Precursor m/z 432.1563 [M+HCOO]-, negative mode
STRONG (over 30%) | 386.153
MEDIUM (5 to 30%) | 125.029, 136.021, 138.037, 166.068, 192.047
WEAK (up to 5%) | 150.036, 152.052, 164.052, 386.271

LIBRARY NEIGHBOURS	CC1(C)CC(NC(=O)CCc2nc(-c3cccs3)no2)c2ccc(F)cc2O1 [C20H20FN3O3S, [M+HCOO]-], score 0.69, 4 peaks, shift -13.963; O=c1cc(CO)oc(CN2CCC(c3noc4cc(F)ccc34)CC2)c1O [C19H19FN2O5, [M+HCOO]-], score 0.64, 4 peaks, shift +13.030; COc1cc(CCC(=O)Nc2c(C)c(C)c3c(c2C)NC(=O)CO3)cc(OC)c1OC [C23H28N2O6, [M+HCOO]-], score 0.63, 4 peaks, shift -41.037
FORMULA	C20H22FN3O4
FRAGMENTS	386.153 C20H21FN3O4-; 192.047 C10H7FNO2-; 166.068 C9H9FNO-; 138.037 C7H5FNO-; 136.021 C7H3FNO-
SMILES	O=C(CN1CCOc2cc(F)ccc21)NC1CCN(C(=O)c2ccco2)CC1
INSTRUMENT	Bruker timsTOF Pro 2
COLLISION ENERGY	20/40/60 eV combined
CCS	204.3
